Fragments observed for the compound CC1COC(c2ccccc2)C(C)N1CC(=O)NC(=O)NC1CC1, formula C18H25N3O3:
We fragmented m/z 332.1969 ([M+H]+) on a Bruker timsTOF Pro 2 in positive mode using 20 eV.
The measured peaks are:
115.087|6%
141.066|5%
204.139|5%
249.160|21%
275.140|100%
332.197|19%
Collision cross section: 183.7
